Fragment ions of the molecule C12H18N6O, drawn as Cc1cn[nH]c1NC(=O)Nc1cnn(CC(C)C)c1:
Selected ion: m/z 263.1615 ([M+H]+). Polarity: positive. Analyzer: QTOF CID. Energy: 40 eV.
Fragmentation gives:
| m/z | rel. int. |
|---|---|
| 81.0456 | 10 |
| 84.0566 | 55 |
| 96.0564 | 17 |
| 98.0721 | 43 |
| 110.0358 | 24 |
| 124.0514 | 100 |
| 140.1190 | 53 |
| 166.0982 | 2 |
| 189.0889 | 4 |
| 245.1511 | 2 |
